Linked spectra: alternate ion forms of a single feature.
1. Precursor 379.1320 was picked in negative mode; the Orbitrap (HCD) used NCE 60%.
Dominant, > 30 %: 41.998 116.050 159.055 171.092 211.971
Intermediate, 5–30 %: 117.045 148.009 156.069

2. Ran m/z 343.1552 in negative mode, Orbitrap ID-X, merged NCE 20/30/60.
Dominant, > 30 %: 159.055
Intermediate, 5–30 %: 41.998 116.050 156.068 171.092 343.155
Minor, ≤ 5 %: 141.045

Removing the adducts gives 344.1626 from 379.1320 as [M+Cl]-, 344.1625 from 343.1552 as [M-H]-.
Determine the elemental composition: C21H20N4O. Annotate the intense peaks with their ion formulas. from the [M+Cl]- precursor, 171.092 C11H11N2-; 159.055 C9H7N2O-; 156.069 C10H8N2-; 116.050 C8H6N-; 41.998 CNO-. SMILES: Cn1nccc1-c1ccc(CCNC(=O)c2cc3ccccc3[nH]2)cc1.
